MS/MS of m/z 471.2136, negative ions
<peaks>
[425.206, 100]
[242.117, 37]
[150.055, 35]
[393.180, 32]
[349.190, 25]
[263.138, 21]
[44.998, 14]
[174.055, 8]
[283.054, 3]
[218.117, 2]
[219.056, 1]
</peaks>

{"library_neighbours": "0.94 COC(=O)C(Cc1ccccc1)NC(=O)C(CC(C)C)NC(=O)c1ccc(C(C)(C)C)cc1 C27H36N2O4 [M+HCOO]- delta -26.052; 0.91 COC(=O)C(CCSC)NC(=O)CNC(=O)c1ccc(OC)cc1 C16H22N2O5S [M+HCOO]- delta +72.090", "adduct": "[M+HCOO]-", "formula": "C24H30N2O5", "fragments": "425.206 C24H29N2O5-, 44.998 CHO2-", "smiles": "COC(=O)C(Cc1ccccc1)NC(=O)C(CC(C)C)NC(=O)c1ccc(OC)cc1", "instrument": "Orbitrap ID-X", "collision_energy": "20% (normalized)"}
